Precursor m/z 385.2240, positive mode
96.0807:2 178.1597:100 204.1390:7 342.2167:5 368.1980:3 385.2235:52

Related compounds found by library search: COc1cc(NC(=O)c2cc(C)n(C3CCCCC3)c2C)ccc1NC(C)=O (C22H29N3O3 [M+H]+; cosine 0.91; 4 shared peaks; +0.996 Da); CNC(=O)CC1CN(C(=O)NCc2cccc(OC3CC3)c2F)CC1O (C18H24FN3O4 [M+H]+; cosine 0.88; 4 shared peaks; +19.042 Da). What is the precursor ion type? [M+H]+. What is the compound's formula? C21H28N4O3. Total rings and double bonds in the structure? 10. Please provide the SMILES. NC(=O)Nc1cc(NC(=O)c2cc(C)n(C3CCCCC3)c2C)ccc1OC. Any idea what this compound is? N-[3-(carbamoylamino)-4-methoxyphenyl]-1-cyclohexyl-2,5-dimethyl-1H-pyrrole-3-carboxamide. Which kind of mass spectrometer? Bruker timsTOF Pro 2. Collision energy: 20 eV. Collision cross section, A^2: 205.0.
